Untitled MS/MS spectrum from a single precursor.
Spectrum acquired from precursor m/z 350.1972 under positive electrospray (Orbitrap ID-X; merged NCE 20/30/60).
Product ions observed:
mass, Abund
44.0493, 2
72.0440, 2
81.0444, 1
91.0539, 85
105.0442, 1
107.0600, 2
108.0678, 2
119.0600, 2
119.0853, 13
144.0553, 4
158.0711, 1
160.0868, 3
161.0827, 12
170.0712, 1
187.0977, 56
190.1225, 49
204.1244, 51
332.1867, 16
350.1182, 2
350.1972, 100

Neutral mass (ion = [M+H]+): 350.1972 - 1.0073 = 349.1899 Da.
Accurate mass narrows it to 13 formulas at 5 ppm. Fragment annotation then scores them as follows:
C20H23N5O -1.0 ppm, 100%
C19H27NO5 +2.9 ppm, 54%
C17H24FN5O2 -4.2 ppm, 100%
Result: C20H23N5O (-1.0 ppm, RDBE 12). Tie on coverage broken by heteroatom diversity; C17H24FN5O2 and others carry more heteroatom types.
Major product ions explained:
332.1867 C20H22N5+, loss of water (H2O)
204.1244 C10H14N5+, loss of C10H10O
190.1225 C12H16NO+, loss of C8H8N4
187.0977 C10H11N4+, loss of C10H13NO
91.0539 C7H7+, loss of C13H17N5O; benzyl/tropylium
Formula C20H23N5O - structure CCC(C(=O)NCCNc1ccc(-n2cccc2)nn1)c1ccccc1.
Why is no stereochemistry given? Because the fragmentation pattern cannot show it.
